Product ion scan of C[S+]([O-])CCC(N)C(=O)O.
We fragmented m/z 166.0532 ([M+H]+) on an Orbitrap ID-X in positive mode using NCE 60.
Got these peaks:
46.9949[3%]
56.0493[100%]
58.0650[3%]
62.9897[2%]
65.0054[4%]
74.0234[28%]
74.0598[2%]
75.0261[5%]
